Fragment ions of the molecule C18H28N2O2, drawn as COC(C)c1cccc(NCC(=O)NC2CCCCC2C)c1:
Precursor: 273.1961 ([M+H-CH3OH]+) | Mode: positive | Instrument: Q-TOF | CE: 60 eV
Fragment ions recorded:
132.081 100 C9H10N+
77.040 98 C6H5+
103.055 84 C8H7+
117.058 47 C8H7N+
104.062 38 C8H8+
105.068 29
130.066 17 C9H8N+
79.055 16 C6H7+
CCS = 178.9
